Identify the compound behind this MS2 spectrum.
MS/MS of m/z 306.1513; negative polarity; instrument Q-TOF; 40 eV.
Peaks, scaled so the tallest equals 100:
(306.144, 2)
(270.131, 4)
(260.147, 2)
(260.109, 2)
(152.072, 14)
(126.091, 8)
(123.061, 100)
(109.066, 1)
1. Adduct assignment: [M-H]-
2. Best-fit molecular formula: C17H22FNO3
3. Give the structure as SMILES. Cc1cc(F)ccc1CCNC(=O)C1CCCC(C(=O)O)C1
4. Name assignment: 3-{[2-(4-fluoro-2-methylphenyl)ethyl]carbamoyl}cyclohexane-1-carboxylic acid
